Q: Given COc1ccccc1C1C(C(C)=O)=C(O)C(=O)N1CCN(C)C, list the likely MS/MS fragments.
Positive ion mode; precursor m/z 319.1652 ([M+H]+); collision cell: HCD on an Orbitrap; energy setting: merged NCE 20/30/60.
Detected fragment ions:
43.0177 <9%> "C2H3O+"
58.0649 <17%> "C3H8N+"
72.0441 <4%> "C3H6NO+"
72.0805 <33%> "C4H10N+"
105.0696 <10%> "C8H9+"
161.0595 <68%> "C10H9O2+"
171.0439 <7%> "C11H7O2+"
181.0857 <17%>
200.0704 <11%> "C12H10NO2+"
203.0702 <22%> "C12H11O3+"
231.0890 <6%> "C13H13NO3+"
232.0969 <8%> "C13H14NO3+"
246.1125 <9%> "C14H16NO3+"
256.0965 <6%> "C15H14NO3+"
258.1125 <11%> "C15H16NO3+"
274.1076 <56%> "C15H16NO4+"
301.1548 <8%> "C17H21N2O3+"
319.1648 <100%> "C17H23N2O4+"
